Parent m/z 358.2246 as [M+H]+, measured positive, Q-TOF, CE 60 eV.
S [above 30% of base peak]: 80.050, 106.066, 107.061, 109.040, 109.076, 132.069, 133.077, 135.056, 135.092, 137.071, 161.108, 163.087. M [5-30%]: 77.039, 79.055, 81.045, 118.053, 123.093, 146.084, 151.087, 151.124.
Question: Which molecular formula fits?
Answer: C19H27N5O2
Question: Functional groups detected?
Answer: amide, pyrrolidine, pyrazole
Question: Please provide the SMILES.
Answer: O1CCC(c2nn(CC)cc2C(=O)N2CCC(n3cc(C)cn3)C2)CC1
